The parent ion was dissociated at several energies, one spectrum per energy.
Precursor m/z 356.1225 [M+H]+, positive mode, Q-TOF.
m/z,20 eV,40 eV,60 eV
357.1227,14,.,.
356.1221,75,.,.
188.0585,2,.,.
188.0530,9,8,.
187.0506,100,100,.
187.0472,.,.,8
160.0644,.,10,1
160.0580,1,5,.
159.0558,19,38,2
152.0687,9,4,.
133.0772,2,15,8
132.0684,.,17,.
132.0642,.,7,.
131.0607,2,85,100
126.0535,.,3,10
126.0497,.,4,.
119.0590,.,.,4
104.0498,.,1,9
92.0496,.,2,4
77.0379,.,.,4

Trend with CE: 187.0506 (C10H7N2O2+) dominant early, 131.0607 (C8H7N2+) dominant late.
Fragments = 187.0506 C10H7N2O2+; 159.0558 C9H7N2O+; 132.0684 C8H8N2+; 131.0607 C8H7N2+; 126.0535 C4H7F3N+
Formula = C16H16F3N3O3
Smiles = O=C(Cn1c(=O)cnc2ccccc21)N(CC(F)(F)F)C1CCOC1
